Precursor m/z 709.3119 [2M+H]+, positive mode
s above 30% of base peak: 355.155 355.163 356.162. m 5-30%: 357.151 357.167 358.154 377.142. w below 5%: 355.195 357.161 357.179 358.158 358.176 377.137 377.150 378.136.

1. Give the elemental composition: C19H22N4OS
2. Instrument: Bruker timsTOF Pro 2
3. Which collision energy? 20 eV
4. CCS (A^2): 256.0
